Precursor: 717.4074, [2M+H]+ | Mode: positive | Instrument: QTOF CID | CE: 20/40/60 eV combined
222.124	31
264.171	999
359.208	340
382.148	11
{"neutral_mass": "358.2005", "formula": "C19H26N4O3", "fragments": "359.208 C19H27N4O3+, 264.171 C14H22N3O2+, 222.124 C11H16N3O2+", "smiles": "COC1CC(COc2cccnc2)N(C(=O)c2cnn(C(C)C)c2C)C1"}
